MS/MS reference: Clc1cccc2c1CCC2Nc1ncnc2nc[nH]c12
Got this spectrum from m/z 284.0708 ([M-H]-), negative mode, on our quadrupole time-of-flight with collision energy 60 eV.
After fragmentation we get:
Tall (>30%) at m/z 132.032, 133.040.
Medium (5-30%) at m/z 106.029, 107.036, 117.021.
Short (<5%) at m/z 66.010, 79.017, 90.009, 92.025, 105.020.
